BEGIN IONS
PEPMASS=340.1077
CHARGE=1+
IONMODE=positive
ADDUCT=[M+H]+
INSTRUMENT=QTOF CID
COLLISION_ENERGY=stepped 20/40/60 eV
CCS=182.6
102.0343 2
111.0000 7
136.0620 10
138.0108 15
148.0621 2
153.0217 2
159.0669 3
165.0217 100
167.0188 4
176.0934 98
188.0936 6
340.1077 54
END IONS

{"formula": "C16H14ClN7", "rdbe": "13", "groups": "aniline nitrogen, benzene ring, imidazole, pyrimidine, aryl chloride", "smiles": "Clc1ccc2[nH]c(CNc3ncnc4c3ncn4C3CC3)nc2c1", "name": "N-[(5-chloro-1H-1,3-benzodiazol-2-yl)methyl]-9-cyclopropyl-9H-purin-6-amine"}
